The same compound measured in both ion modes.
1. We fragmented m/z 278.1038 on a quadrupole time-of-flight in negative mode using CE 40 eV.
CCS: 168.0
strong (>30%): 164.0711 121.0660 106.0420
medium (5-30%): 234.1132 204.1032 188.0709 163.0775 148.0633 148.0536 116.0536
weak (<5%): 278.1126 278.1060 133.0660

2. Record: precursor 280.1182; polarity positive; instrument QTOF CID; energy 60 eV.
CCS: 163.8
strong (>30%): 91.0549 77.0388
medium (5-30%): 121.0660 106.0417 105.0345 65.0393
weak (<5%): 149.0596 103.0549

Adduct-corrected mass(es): 279.1111 from 278.1038 as [M-H]-; 279.1109 from 280.1182 as [M+H]+.
Which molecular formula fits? C14H17NO5. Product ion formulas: from the [M-H]- precursor, 234.1132 C13H16NO3-; 164.0711 C9H10NO2-; 148.0536 C9H8O2-; 121.0660 C8H9O-; 106.0420 C7H6O-. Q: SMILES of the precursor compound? COc1cc(C(=O)NC2CCOC2C(=O)O)ccc1C. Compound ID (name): rac-(2R,3S)-3-(3-methoxy-4-methylbenzamido)oxolane-2-carboxylic acid.
